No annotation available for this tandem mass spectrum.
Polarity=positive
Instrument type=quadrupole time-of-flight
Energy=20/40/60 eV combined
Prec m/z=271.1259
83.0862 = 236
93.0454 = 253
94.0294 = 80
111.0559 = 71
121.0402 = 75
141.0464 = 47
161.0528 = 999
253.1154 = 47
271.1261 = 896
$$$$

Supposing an [M+H]+ ion, M works out to 271.1259 - 1.0073 = 270.1186 Da.
Of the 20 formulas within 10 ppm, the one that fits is C13H16F2N2O2 (+2.4 ppm, RDBE 6).
Fragment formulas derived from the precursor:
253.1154 C13H15F2N2O+, loss of water (H2O)
161.0528 C6H7F2N2O+, loss of C7H10O
141.0464 C6H6FN2O+, loss of C7H11FO
121.0402 C6H5N2O+, loss of C7H12F2O
83.0862 C6H11+, loss of C7H6F2N2O2
Fragment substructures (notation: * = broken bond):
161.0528 *Nc1ncccc1OC(F)F
121.0402 *C(=O)Nc1ncccc1*
83.0862 *C1CCCCC1
Hence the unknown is O=C(Nc1ncccc1OC(F)F)C1CCCCC1, corresponding to C13H16F2N2O2.
